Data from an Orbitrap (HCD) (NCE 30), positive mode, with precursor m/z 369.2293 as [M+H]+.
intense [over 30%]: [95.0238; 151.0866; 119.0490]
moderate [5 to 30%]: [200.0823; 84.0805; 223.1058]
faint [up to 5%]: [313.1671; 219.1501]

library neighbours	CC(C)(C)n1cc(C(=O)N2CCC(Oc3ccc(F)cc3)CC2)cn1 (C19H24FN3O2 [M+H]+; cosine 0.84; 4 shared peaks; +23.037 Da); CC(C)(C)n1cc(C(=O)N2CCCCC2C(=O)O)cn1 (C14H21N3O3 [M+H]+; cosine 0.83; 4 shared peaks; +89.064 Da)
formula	C21H28N4O2
diagnostic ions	84.0805 = tetrahydropyridinium (piperidine type)
smiles	Cc1ccccc1C(=O)NC1CCN(C(=O)c2cnn(C(C)(C)C)c2)CC1
name	N-[1-(1-tert-butyl-1H-pyrazole-4-carbonyl)piperidin-4-yl]-2-methylbenzamide
